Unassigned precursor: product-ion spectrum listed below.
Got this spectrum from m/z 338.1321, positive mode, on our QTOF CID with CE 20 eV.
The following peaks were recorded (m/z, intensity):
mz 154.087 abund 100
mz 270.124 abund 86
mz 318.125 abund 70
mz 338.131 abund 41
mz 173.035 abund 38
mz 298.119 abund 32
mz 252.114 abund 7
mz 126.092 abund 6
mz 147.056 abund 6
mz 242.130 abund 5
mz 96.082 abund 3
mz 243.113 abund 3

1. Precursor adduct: [M+H]+
2. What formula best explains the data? C16H17F2N3O3
3. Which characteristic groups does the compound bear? lactam; benzene ring
4. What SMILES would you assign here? O=C1NCCCCC1Cc1nc(-c2ccccc2OC(F)F)no1
